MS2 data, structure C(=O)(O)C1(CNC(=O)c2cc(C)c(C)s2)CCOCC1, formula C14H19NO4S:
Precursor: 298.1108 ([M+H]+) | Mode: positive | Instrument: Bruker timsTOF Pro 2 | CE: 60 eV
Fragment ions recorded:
67.056 (20) C5H7+; 77.039 (33) C6H5+; 78.046 (30) C6H6+; 111.027 (76) C6H7S+; 139.022 (999) C7H7OS+
Collision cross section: 168.8
